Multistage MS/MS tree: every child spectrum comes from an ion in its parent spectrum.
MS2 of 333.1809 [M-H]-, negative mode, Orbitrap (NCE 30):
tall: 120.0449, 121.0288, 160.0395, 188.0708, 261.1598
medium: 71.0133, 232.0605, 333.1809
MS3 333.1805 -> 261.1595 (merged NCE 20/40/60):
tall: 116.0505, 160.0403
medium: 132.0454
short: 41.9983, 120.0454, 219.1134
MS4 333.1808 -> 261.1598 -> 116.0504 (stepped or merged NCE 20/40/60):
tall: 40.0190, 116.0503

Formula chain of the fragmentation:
C18H25N2O4- -(C3H4O2)-> C15H21N2O2- -(C7H15NO2)-> C8H6N-
Q: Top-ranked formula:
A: C18H26N2O4
Q: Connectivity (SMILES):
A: CCCN(CCC)C(=O)C(CCC(=O)O)NC(=O)c1ccccc1
Q: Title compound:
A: proglumide
